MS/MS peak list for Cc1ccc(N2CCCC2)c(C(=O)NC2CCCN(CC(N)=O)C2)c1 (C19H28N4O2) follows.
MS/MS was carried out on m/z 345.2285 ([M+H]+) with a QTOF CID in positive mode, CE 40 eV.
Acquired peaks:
96.0814|2% C6H10N+; 143.0860|3% C11H11+; 154.0659|3% C11H8N+; 155.0732|13% C11H9N+; 170.0970|45% C12H12N+; 188.1074|100% C12H14NO+
CCS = 186.1
